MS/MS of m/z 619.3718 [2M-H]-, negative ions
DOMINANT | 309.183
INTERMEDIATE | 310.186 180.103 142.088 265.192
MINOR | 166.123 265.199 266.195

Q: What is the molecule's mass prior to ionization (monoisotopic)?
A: 310.1893
Q: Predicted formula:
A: C16H26N2O4
Q: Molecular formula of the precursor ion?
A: C32H51N4O8-
Q: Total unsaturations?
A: 5
Q: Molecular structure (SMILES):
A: CC(C)CN1CC(C(=O)NC2(C(=O)O)CCCCC2)CC1=O
Q: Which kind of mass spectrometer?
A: Bruker timsTOF Pro 2
Q: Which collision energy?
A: 20/40/60 eV combined
Q: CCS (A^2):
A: 254.5
